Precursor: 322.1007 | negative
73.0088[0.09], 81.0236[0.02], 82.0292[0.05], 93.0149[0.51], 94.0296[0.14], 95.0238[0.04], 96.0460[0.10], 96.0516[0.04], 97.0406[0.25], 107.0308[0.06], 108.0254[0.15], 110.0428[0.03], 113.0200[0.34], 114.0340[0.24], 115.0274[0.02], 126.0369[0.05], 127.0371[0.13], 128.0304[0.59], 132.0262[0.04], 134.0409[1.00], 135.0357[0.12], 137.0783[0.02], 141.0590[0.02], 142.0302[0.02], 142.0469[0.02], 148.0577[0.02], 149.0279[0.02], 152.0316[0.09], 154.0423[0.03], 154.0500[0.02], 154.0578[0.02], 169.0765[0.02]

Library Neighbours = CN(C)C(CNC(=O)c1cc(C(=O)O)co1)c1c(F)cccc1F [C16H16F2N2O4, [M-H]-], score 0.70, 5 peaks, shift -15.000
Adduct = [M-H]-
Formula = C15H15F2N3O3
Fragments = 134.0409 C8H5FN-; 128.0304 C6H4F2N-; 114.0340 C8H4N-; 113.0200 C6H3F2-; 108.0254 C6H3FN-; 97.0406 C4H5N2O-; 94.0296 C5H4NO-; 93.0149 C6H2F-
Smiles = O=C(O)c1coc(CN2CCN(c3cc(F)ccc3F)CC2)n1
Instrument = Bruker timsTOF Pro 2
Collision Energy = 60 eV
Ccs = 187.5
